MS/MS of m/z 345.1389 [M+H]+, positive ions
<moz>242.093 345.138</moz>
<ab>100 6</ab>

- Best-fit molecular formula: C17H20N4O2S
- Functional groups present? amide; thioether; benzene ring; pyrazole
- Structure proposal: Cc1ccc(C(=O)N2CCSCC2)cc1NC(=O)c1cnn(C)c1
- MS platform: Bruker timsTOF Pro 2
- Which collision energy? 20 eV
- Collision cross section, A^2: 186.9
